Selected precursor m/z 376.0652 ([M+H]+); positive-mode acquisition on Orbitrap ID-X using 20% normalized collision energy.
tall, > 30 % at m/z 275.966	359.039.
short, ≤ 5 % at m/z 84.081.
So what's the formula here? C17H18BrN3O2
Peak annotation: 359.039 C17H16BrN2O2+, 275.966 C12H7BrNO2+, 84.081 C5H10N+
Losses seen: H3N (ammonia) to 359.039
Rings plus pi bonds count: 10
Structural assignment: NC(CNC(=O)c1cccnc1Oc1ccc(Br)cc1)C1CC1
